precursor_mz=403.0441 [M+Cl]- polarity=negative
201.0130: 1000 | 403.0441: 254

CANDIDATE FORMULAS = C10H15ClF2N8OS (+0.2 ppm), C12H12F4N4O5 (+0.9 ppm), C11H21N4O4PS2 (+1.4 ppm), C15H14F2N4O3S (-2.1 ppm); 75 CHNOPSFCl formulas within 5 ppm
FORMULA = C15H14F2N4O3S
PRECURSOR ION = C15H14ClF2N4O3S-
GROUPS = amide, aniline nitrogen, sulfonamide, benzene ring, pyridine, aryl fluoride
SMILES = CN1c2ccc(F)cc2N(CCNC(=O)c2ccncc2F)S1(=O)=O
INSTRUMENT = Orbitrap ID-X
COLLISION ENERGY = NCE 15%
